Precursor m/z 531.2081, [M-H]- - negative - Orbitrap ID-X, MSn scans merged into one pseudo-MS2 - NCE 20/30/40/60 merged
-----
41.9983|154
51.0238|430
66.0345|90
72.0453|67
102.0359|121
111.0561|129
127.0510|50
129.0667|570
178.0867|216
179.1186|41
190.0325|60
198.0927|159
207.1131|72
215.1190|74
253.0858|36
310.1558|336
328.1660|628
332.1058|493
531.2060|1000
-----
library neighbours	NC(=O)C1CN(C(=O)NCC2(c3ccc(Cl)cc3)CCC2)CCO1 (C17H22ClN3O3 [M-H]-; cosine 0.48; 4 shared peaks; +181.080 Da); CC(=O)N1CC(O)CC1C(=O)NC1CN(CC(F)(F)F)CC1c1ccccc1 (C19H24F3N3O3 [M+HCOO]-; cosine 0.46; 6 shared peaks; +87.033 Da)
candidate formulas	C22H38F2O10S (0.0 ppm), C26H33FN4O5S (-0.4 ppm), C22H36ClF3N2O7 (-1.8 ppm), C27H34FN2O6P (+2.9 ppm), C16H28F4N10O6 (+4.6 ppm); 206 CHNOPSFCl formulas within 5 ppm
formula	C26H33FN4O5S
precursor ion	C26H32FN4O5S-
smiles	C(NC(=O)C1CC(O)CN1C(=O)C(NC(=O)C1(F)CC1)C(C)(C)C)c1ccc(-c2scnc2C)cc1O
